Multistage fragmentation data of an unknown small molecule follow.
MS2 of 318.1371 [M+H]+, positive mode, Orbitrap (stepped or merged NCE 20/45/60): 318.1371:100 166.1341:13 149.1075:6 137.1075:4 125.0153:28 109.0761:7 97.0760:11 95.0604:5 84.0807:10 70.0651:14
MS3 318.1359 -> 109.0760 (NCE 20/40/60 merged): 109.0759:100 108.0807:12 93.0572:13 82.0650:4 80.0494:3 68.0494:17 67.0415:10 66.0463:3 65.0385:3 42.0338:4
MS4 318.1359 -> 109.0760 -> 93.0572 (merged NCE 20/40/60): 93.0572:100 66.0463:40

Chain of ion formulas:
C17H21ClN3O+ -(C11H12ClNO)-> C6H9N2+ -(H2N)-> C6H7N+
- So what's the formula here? C17H20ClN3O
- Connectivity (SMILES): Cn1cncc1C1CCCN(C(=O)Cc2ccccc2Cl)C1
